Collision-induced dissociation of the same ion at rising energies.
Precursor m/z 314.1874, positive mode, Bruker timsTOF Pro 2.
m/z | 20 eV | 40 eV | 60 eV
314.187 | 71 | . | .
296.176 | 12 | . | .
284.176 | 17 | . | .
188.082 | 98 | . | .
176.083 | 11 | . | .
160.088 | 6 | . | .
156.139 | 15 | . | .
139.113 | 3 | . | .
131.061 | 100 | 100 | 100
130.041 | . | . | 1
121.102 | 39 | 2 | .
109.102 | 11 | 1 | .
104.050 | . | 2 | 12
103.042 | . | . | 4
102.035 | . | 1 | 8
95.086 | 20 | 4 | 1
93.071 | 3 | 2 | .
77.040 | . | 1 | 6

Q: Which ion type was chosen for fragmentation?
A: [M+H-H2O]+
Q: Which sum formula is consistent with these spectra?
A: C18H25N3O3
Q: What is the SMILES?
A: CC(C)(CNC(=O)CNc1ccc(C#N)cc1)C1(O)CCOCC1
